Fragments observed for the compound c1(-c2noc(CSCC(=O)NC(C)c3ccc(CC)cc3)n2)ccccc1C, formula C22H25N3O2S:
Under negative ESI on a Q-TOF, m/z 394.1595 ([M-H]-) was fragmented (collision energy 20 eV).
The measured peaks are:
(102.002,100)
(173.072,37)
(204.038,24)
(220.085,3)
(222.095,22)
(234.097,9)
(277.102,8)
(326.131,3)
(326.191,2)
(348.094,2)
(348.138,5)
(394.160,67)
CCS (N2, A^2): 193.6
